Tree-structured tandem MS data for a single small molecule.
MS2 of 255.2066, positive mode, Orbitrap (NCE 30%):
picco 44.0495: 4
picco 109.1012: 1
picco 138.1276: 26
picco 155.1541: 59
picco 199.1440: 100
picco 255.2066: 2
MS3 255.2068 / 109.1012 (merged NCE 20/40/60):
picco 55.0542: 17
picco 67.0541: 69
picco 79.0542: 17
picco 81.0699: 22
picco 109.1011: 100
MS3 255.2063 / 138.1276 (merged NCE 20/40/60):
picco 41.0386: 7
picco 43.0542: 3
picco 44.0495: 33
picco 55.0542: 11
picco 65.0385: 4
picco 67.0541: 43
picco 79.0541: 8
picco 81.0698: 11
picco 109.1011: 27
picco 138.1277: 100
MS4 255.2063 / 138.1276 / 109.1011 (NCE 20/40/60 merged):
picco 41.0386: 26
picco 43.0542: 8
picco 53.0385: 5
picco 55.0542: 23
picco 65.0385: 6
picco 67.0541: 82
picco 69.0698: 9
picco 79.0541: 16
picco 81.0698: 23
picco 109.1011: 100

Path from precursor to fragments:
C14H27N2O2+, minus C6H14N2O2 gives C8H13+
C14H27N2O2+, minus C5H11NO2 gives C9H16N+, minus CH3N gives C8H13+
Adduct	[M+H]+
Formula	C14H26N2O2
Smiles	CC(C)(C)OC(=O)NC1CCCC12CCNCC2
